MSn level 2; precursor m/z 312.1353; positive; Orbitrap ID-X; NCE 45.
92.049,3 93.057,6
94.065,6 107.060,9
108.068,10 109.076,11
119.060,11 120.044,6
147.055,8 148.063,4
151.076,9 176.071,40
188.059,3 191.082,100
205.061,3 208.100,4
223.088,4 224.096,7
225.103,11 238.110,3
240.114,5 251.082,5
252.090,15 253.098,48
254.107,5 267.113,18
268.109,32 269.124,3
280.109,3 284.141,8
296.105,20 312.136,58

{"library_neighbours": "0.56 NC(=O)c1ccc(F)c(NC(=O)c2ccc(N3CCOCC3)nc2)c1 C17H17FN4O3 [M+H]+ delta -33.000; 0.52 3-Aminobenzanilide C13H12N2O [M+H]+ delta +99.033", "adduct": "[M+H]+", "formula": "C17H17N3O3", "precursor_ion": "C17H18N3O3+", "fragments": "253.098 C15H13N2O2+; 191.082 C10H11N2O2+; 176.071 C10H10NO2+", "smiles": "COc1cc2c(cc1OC)C(c1ccc(N)cc1)=NNC(=O)C2", "name": "CFM-2"}
